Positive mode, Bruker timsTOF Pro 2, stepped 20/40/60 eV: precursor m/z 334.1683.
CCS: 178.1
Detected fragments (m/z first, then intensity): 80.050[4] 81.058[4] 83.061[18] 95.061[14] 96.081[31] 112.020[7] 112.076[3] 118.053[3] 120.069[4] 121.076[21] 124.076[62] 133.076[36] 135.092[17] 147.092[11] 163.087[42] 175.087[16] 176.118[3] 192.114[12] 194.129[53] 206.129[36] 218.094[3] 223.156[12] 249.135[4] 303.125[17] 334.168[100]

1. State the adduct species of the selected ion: [M+H]+
2. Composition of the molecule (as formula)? C16H20FN5O2
3. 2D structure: n1ccn(C)c1C1C(CNC(=O)c2cc(F)c[nH]2)CCC(=O)N1C
